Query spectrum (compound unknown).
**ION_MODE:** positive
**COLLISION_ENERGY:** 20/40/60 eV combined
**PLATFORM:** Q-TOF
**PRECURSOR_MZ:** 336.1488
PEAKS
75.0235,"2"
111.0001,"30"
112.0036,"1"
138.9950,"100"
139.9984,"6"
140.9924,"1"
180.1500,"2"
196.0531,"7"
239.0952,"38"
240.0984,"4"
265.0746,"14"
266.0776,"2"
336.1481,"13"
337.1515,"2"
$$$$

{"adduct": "[M+H]+", "neutral_mass": "335.1401", "precursor_ion": "C17H23ClN3O2+", "fragments": "239.0952 C12H16ClN2O+, 138.9950 C7H4ClO+, 111.0001 C6H4Cl+", "formula": "C17H22ClN3O2", "rdbe": "8", "groups": "amide; urea; benzene ring; aryl chloride", "name": "4-(4-chlorobenzoyl)-N-(2-methylprop-2-en-1-yl)-1,4-diazepane-1-carboxamide", "smiles": "C=C(C)CNC(=O)N1CCCN(C(=O)c2ccc(Cl)cc2)CC1"}
